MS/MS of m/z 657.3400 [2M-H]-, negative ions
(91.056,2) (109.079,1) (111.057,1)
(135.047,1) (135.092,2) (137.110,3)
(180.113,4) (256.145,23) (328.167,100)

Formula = C18H23N3O3
Rdbe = 9
Smiles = c1(C(C)C)nn(CC)cc1C(=O)NCCc1ccc(C(=O)O)cc1
Instrument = Bruker timsTOF Pro 2
Collision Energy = 20/40/60 eV combined
Ccs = 264.2
